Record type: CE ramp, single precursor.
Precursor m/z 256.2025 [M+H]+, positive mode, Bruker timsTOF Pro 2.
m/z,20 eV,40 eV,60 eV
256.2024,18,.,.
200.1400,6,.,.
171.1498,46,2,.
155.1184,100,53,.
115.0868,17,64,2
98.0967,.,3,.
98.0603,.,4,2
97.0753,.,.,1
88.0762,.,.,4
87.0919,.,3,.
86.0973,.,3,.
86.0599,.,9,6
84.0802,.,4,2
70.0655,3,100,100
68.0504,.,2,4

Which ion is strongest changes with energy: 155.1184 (C8H15N2O+) at the low end, 70.0655 (C4H8N+) at the high end.
Base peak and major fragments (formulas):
171.1498 C9H19N2O+, 155.1184 C8H15N2O+, 115.0868 C5H11N2O+, 70.0655 C4H8N+
From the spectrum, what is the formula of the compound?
C13H25N3O2
SMILES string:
CCN(CC(=O)NC1CC1)CC(=O)NC(C)(C)C
